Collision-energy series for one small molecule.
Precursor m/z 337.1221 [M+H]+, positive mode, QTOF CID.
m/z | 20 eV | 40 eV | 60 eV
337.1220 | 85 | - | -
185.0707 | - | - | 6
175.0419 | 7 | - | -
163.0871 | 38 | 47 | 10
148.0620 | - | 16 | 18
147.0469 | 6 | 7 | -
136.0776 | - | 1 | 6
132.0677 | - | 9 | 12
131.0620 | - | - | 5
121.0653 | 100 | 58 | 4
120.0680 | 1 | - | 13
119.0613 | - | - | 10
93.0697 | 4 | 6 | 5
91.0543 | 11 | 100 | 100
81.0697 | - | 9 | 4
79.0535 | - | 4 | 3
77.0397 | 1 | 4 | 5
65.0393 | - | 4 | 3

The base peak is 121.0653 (C8H9O+) when the collision energy is low and 91.0543 (C7H7+) when it is high.
Formula	C16H20N2O4S
Smiles	COc1ccccc1Cc1noc(CC2CCCS(=O)(=O)C2)n1
